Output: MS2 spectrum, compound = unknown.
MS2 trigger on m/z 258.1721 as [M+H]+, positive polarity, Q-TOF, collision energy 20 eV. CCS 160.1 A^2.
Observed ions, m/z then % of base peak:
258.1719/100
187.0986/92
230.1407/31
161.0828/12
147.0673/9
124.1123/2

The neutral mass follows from [M+H]+ as 258.1721 - 1.0073 = 257.1648 Da.
Exam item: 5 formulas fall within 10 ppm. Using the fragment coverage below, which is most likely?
C11H20FN5O -1.4 ppm, 23%
C14H19N5 +3.0 ppm, 100%
C13H24ClN3 -4.1 ppm, 1%
C8H21F2N5O2 -5.9 ppm, 0%
C13H23NO4 +8.2 ppm, 23%
Result: C14H19N5 explains the most MS/MS signal at +3.0 ppm, RDBE 8.
Proposed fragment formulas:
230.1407 C12H16N5+, loss of ethylene (C2H4)
187.0986 C10H11N4+, loss of pyrrolidine (C4H9N)
161.0828 C8H9N4+, loss of C6H11N
147.0673 C7H7N4+, loss of C7H13N
Product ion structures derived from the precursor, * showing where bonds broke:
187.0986 *C1CCN(c2ccc(C#N)c(N)n2)C1
Structure: N#Cc1ccc(N2CCC(N3CCCC3)C2)nc1N (C14H19N5).
